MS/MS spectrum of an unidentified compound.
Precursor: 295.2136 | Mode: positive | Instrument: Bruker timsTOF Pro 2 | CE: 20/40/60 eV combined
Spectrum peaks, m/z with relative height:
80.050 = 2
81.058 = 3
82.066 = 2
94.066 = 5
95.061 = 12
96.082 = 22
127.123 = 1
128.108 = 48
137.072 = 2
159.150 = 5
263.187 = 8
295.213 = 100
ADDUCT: [M+H]+
FORMULA: C15H26N4O2
SMILES: COC1CC(CN(C)C(=O)CCc2cnn(C)c2)N(C)C1
